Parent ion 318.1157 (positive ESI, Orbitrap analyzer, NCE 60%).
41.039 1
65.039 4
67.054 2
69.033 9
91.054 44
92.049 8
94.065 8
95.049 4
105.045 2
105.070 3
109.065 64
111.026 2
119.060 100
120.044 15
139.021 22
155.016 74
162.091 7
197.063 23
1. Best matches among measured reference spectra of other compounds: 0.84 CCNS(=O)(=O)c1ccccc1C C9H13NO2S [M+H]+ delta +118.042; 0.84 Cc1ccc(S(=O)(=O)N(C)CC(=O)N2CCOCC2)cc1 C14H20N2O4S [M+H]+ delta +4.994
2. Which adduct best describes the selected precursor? [M+H]+
3. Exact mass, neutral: 317.1086
4. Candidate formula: C17H19NO3S
5. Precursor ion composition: C17H20NO3S+
6. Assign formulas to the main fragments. 197.063 C10H13O2S+, 155.016 C7H7O2S+, 139.021 C7H7OS+, 120.044 C7H6NO+, 94.065 C6H8N+, 92.049 C6H6N+, 91.054 C7H7+, 69.033 C4H5O+
7. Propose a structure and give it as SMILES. Cc1ccc(S(=O)(=O)CCCC(=O)Nc2ccccc2)cc1
8. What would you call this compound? N-phenyl-4-tosylbutanamide
